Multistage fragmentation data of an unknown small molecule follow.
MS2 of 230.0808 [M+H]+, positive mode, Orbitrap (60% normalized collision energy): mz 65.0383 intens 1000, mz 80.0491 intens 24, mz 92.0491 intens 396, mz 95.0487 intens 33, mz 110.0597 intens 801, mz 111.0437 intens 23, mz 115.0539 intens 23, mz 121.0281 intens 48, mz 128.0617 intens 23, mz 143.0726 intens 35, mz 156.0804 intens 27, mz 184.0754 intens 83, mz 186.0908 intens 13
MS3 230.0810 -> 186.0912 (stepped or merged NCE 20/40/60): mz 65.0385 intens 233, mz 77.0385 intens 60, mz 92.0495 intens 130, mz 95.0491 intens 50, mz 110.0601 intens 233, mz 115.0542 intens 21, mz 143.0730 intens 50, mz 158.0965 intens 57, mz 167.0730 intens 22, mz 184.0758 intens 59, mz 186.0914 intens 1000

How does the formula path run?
C13H12NO3+ -(CO2)-> C12H12NO+
Q: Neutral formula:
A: C13H11NO3
Q: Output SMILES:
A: Cc1cccnc1Oc1ccc(C(=O)O)cc1
